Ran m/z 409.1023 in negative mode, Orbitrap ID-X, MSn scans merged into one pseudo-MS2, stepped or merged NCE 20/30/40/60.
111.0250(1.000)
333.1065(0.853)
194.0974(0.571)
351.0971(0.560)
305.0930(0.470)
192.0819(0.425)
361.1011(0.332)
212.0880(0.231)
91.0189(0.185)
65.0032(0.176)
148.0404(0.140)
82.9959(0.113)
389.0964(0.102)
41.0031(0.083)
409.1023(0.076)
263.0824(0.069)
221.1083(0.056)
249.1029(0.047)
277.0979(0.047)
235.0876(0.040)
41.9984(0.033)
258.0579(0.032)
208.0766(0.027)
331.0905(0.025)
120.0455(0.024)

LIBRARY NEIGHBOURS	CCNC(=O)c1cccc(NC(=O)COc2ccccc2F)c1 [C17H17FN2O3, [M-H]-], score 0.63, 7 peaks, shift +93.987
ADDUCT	[M-H]-
NEUTRAL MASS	410.1100
FORMULA	C22H19FN2O3S
FRAGMENTS	361.1011 C21H17N2O2S-; 351.0971 C20H16FN2OS-; 333.1065 C20H17N2OS-; 305.0930 C18H13N2O3-; 212.0880 C14H11FN-; 194.0974 C14H12N-; 192.0819 C14H10N-; 111.0250 C6H4FO-
SMILES	O=C(COc1ccccc1F)Nc1ccc2c(c1)CN(C(=O)c1cccs1)CC2
